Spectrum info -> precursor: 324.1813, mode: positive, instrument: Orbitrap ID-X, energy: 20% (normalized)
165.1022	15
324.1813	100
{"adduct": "[M+H]+", "candidate_formulas": "C18H21N5O (-1.8 ppm), C17H25NO5 (+2.3 ppm), C10H23ClFN9 (-2.7 ppm); 11 CHNOPSFCl formulas within 5 ppm", "formula": "C18H21N5O", "groups": "amide, benzene ring, pyrazole", "smiles": "Cn1cc(C(=O)Nc2cccc(-c3cn[nH]c3)c2)c(C(C)(C)C)n1"}
